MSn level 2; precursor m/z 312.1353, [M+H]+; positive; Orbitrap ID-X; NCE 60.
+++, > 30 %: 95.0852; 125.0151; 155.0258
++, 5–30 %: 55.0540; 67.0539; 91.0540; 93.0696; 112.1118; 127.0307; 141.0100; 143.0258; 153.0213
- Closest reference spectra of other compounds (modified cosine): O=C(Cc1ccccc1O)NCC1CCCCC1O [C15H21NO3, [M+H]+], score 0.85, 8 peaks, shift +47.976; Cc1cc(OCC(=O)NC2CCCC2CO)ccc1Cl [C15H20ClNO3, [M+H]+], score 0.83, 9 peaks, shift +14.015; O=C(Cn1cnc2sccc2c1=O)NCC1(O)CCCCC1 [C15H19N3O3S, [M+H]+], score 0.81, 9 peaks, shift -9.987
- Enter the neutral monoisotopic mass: 311.1288
- Possible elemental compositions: C14H18FN3O4 (-0.4 ppm), C10H17N9OS (+1.1 ppm), C9H19ClFN7O2 (+2.4 ppm), C16H22ClNO3 (-2.6 ppm); 17 CHNOPSFCl formulas within 5 ppm
- From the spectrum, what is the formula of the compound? C16H22ClNO3
- SMILES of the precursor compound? COc1ccc(Cl)cc1CC(=O)NC1CCCCC1CO
